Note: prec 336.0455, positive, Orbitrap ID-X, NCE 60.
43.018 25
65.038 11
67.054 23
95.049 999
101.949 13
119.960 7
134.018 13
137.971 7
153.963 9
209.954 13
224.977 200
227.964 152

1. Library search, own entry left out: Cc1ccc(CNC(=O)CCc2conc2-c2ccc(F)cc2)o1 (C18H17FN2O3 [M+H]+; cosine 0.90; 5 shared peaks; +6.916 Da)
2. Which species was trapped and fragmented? [M+H]+
3. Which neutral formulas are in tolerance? C16H14ClNO3S (-0.2 ppm), C14H10FN3O4S (+1.8 ppm), C17H6F5NO (+3.8 ppm); 46 CHNOPSFCl formulas within 5 ppm
4. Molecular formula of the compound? C16H14ClNO3S
5. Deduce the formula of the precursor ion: C16H15ClNO3S+
6. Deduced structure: COc1c(C(=O)NCc2ccc(C)o2)sc2ccc(Cl)cc12
